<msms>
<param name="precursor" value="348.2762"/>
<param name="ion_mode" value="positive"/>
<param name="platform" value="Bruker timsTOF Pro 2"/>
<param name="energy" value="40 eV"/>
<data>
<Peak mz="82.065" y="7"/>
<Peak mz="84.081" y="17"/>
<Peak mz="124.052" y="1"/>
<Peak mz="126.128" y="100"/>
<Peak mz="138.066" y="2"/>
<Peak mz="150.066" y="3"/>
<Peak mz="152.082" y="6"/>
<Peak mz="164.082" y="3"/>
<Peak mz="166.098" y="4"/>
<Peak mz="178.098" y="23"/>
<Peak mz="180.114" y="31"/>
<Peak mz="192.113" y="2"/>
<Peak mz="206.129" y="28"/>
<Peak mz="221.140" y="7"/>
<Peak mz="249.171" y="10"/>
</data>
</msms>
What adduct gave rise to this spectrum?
[M+H]+
What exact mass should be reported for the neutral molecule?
347.2685
Any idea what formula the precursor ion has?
C19H34N5O+
What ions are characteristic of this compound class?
84.081 = tetrahydropyridinium (piperidine type)
Which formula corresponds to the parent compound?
C19H33N5O
Which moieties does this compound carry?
tertiary amine; piperidine; pyrimidine
Canonical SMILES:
CCOc1ccnc(N2CCCN(CCN3CCC(C)CC3)CC2)n1
Substance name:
1-(4-ethoxypyrimidin-2-yl)-4-[2-(4-methylpiperidin-1-yl)ethyl]-1,4-diazepane
